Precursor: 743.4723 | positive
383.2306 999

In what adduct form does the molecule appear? [2M+Na]+
Formula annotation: C21H32N2O3
Which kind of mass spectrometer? Bruker timsTOF Pro 2
Collision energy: 40 eV
CCS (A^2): 284.3
